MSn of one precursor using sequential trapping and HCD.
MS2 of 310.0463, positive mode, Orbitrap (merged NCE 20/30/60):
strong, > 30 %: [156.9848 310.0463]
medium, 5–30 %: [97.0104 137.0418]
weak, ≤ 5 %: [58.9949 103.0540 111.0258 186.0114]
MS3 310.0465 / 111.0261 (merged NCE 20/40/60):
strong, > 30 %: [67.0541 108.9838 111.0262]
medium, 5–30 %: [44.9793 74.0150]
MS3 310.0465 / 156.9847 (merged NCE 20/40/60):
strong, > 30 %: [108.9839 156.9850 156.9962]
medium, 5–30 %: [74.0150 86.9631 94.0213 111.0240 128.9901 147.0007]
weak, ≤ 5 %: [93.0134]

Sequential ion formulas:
C15H14ClFNOS+, minus C9H7ClFNO gives C6H7S+
C15H14ClFNOS+, minus C8H11NS gives C7H3ClFO+
1. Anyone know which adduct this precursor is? [M+H]+
2. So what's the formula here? C15H13ClFNOS
3. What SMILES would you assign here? O=C(c1ccc(F)cc1Cl)N1CCC(c2cccs2)C1
